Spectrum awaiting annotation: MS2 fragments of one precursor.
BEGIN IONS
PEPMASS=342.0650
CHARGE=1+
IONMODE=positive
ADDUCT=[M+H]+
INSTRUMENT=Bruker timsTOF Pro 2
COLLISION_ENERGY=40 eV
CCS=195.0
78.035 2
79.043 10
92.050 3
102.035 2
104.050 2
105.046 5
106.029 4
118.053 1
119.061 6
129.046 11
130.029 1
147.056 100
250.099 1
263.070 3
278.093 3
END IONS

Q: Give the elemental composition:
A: C17H12ClN3O3
Q: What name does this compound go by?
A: N-(5-chloro-2,3-dihydro-1-benzofuran-7-yl)-5-(pyridin-3-yl)-1,2-oxazole-3-carboxamide
Q: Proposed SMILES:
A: O=C(Nc1cc(Cl)cc2c1OCC2)c1cc(-c2cccnc2)on1
